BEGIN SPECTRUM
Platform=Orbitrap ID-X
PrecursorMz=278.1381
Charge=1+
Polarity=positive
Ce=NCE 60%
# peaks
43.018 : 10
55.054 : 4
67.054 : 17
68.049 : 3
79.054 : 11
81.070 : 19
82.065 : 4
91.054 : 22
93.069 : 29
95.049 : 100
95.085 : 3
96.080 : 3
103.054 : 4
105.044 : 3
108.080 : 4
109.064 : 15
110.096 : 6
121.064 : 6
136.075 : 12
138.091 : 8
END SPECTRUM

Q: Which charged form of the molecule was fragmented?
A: [M+H]+
Q: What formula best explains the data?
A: C15H19NO4
Q: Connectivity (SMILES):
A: Cc1ccc(CC(=O)N2CCC3(CC2)CC3C(=O)O)o1
